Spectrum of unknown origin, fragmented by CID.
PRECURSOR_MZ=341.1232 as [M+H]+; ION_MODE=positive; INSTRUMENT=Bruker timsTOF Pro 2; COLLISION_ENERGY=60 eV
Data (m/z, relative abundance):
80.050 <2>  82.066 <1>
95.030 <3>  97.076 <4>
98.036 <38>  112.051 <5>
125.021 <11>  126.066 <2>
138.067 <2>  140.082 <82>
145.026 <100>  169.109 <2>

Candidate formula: C15H15F3N4O2. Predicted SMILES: C1CC(c2nc(=O)[nH][nH]2)CN(C(=O)Cc2cc(F)c(F)cc2F)C1.
